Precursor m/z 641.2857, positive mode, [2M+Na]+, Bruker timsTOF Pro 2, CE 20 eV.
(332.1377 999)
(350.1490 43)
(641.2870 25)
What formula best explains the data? C18H19N3O2.
